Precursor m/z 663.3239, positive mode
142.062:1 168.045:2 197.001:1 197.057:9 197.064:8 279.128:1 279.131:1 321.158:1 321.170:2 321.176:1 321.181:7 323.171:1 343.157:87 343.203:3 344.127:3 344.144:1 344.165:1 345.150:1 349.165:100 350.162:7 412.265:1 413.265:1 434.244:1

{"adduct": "[2M+Na]+", "neutral_mass": "320.1671", "formula": "C16H24N4OS", "fragments": "343.157 C16H24N4NaOS+", "smiles": "Cc1nc(C(C)C)sc1C(=O)Nc1c(C)nn(C(C)C)c1C", "instrument": "Bruker timsTOF Pro 2", "collision_energy": "20/40/60 eV combined", "ccs": "267.3"}
